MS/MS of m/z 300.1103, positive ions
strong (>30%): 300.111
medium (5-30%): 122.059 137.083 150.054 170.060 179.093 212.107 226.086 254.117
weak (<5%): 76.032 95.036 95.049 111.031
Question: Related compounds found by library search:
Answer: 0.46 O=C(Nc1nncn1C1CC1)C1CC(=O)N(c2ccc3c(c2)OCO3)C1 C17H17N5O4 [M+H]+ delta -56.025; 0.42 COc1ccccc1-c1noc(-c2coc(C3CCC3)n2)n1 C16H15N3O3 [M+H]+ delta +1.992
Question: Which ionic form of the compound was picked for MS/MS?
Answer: [M+H]+
Question: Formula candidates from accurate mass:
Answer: C9H16F3N5OS (+0.9 ppm), C7H19ClN7O2P (+1.3 ppm), C14H13N5O3 (+4.0 ppm), C12H10FN9 (-4.3 ppm), C14H21NO2S2 (+5.5 ppm); 34 CHNOPSFCl formulas within 10 ppm
Question: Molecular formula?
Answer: C14H13N5O3
Question: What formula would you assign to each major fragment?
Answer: 254.117 C14H14N4O+; 179.093 C8H11N4O+; 137.083 C6H9N4+; 95.049 C6H7O+; 76.032 C6H4+
Question: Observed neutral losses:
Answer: NO2 (a nitro radical) to 254.117
Question: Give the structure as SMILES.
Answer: CCCc1cc(Oc2cccc([N+](=O)[O-])c2)n2ncnc2n1
Question: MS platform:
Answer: Bruker timsTOF Pro 2
Question: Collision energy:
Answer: 20/40/60 eV combined
Question: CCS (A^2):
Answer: 173.1
